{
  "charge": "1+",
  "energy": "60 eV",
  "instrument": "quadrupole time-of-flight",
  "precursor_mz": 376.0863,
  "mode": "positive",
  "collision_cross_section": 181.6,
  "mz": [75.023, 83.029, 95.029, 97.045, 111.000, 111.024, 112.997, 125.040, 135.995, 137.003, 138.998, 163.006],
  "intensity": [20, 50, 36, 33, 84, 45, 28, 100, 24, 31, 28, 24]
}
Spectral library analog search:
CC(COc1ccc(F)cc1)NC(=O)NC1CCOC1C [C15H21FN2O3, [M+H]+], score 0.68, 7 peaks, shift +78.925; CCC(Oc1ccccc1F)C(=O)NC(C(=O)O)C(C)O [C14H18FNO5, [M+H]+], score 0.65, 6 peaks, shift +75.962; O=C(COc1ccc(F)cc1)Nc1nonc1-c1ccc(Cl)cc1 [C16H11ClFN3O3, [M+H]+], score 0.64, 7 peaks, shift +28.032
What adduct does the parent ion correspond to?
[M+H]+
Give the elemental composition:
C18H15ClFN3O3
Which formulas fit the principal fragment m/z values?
125.040 C7H6FO+, 111.024 C6H4FO+, 111.000 C6H4Cl+, 95.029 C6H4F+, 83.029 C5H4F+
Assigned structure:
CCC(Oc1ccccc1F)C(=O)Nc1nonc1-c1ccc(Cl)cc1
Library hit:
N-[4-(4-chlorophenyl)-1,2,5-oxadiazol-3-yl]-2-(2-fluorophenoxy)butanamide
